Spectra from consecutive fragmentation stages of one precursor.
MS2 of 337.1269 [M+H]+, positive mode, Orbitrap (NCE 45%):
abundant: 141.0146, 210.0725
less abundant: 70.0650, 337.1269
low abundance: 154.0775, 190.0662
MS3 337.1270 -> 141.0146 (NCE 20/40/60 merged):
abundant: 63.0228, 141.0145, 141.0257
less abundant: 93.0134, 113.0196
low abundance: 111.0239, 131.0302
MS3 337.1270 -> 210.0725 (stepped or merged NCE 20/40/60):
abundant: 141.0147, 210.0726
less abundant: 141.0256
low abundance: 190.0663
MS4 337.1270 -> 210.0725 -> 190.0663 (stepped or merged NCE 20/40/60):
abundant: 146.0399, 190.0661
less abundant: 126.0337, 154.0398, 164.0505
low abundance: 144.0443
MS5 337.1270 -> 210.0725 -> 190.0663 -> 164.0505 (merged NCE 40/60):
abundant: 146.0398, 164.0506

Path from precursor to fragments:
C16H16F3N4O+ -(C9H13FN4)-> C7H3F2O+
C16H16F3N4O+ -(C5H6FN3)-> C11H10F2NO+ -(FH)-> C11H9FNO+ -(C2H2)-> C9H7FNO+
Which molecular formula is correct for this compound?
C16H15F3N4O
Putative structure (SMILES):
Fc1c(C)ncnc1N1CCN(C(=O)c2c(F)cccc2F)CC1
